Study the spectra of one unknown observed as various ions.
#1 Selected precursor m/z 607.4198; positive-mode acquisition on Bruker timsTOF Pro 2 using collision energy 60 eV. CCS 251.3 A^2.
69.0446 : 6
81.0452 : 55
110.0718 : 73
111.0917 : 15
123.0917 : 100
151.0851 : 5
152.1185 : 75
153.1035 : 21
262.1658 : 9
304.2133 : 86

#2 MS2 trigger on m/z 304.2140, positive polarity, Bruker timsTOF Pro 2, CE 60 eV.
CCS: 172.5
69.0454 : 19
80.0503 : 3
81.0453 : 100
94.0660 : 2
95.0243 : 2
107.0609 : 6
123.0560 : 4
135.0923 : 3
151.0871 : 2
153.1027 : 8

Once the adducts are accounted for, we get 303.2063 from 607.4198 as [2M+H]+; 303.2067 from 304.2140 as [M+H]+.
- Assigned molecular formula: C16H25N5O
- What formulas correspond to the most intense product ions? from the [M+H]+ precursor, 153.1027 C8H13N2O+; 123.0560 C6H7N2O+; 107.0609 C6H7N2+; 81.0453 C4H5N2+; 69.0454 C3H5N2+
- Give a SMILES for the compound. c1n[nH]cc1C1OCCCC1CNCc1cncn1C(C)C
